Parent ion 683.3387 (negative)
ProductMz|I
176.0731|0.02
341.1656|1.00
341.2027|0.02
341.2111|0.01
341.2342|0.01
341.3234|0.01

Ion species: [2M-H]-. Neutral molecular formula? C15H26N4O3S. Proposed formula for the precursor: C30H51N8O6S2-. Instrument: Bruker timsTOF Pro 2. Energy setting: 20 eV. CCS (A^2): 255.6.
